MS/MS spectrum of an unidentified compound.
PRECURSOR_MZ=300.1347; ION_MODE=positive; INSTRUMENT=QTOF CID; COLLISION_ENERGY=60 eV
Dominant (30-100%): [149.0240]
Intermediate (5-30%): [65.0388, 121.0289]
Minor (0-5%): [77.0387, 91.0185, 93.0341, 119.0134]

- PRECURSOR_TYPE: [M+H]+
- Which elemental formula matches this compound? C16H17N3O3
- Elucidated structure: C1(n2cccn2)CCCN(C(=O)c2cccc3c2OCO3)C1
